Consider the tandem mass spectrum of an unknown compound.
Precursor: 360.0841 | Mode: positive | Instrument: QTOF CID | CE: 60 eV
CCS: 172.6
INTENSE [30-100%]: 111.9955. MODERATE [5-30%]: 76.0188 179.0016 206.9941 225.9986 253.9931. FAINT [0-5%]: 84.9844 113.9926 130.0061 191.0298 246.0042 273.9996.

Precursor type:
[M+H]+
MolecularFormula:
C14H13ClF3N5O
Give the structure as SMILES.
NC1CCN(C(=O)c2cnn(-c3ncccc3Cl)c2C(F)(F)F)C1
Identify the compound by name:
(3R)-1-[1-(3-chloropyridin-2-yl)-5-(trifluoromethyl)-1H-pyrazole-4-carbonyl]pyrrolidin-3-amine
